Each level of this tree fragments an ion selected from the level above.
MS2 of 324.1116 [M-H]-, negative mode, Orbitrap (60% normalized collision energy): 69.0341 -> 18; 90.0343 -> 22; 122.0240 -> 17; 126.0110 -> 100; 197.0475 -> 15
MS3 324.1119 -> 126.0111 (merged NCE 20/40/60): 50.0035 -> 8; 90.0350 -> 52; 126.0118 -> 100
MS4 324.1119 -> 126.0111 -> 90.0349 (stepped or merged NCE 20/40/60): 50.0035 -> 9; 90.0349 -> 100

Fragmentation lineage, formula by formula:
C15H19ClN3O3- -(C9H14N2O3)-> C6H5ClN- -(ClH)-> C6H4N-
formula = C15H20ClN3O3
smiles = Clc1ccccc1NC(=O)C(C)N1CCC(O)(C(N)=O)CC1
name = 1-{1-[(2-chlorophenyl)carbamoyl]ethyl}-4-hydroxypiperidine-4-carboxamide
